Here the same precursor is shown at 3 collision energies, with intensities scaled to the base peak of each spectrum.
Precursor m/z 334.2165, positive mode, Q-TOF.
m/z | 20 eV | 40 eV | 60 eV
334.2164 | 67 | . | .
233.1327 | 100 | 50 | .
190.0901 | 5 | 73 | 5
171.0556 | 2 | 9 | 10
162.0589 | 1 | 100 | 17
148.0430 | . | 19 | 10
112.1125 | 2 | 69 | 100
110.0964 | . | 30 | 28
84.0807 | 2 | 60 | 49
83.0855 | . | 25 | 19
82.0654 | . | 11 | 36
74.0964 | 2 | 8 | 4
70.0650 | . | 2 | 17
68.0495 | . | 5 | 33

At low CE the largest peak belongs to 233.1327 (C10H21N2O2S+); by high CE, 112.1125 (C7H14N+) is largest.
Q: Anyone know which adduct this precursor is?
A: [M+H]+
Q: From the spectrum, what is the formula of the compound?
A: C15H31N3O3S
Q: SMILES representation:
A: CCC1CN(S(C)(=O)=O)CCC1NC(C)C(=O)N(CC)CC
